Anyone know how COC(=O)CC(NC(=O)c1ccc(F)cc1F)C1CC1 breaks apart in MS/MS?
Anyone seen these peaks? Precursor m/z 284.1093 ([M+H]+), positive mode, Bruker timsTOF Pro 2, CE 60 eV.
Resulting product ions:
# small peaks (0-5%)
63.023, 65.039, 95.050
# mid-size peaks (5-30%)
67.055
# big peaks (30-100%)
85.065, 113.020, 141.015
